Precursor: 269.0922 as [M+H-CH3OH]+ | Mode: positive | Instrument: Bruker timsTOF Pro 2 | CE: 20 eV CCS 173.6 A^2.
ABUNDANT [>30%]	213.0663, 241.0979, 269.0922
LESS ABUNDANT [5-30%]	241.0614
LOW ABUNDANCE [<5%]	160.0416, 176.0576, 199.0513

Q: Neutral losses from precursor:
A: CO (carbon monoxide) to 241.0979, C2H4 (ethylene) to 241.0614
Q: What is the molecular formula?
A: C16H16N2O4
Q: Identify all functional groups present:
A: ester, amide, methoxy, benzene ring
Q: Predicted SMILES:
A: c1(C(=O)Nc2ccccc2C(=O)OC)coc(C2CCC2)n1
